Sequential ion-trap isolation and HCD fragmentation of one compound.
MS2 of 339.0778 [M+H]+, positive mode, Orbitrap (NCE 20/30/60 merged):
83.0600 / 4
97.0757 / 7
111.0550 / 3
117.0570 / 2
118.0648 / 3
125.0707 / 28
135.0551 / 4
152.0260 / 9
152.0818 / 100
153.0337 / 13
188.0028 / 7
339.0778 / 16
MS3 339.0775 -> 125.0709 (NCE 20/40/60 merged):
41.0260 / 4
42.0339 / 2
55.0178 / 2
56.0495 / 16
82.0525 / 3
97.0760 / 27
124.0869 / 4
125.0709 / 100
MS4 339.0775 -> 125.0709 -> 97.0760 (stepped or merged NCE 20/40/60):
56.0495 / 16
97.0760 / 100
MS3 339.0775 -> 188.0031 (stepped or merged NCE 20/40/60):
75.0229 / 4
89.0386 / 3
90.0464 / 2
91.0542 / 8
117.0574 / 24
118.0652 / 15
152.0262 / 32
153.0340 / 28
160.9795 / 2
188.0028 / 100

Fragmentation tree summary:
C15H17Cl2N4O+ -(C7H9N3O)-> C8H8Cl2N+
FORMULA	C15H16Cl2N4O
SMILES	Cn1ccnc(N2CCN(c3cccc(Cl)c3Cl)CC2)c1=O
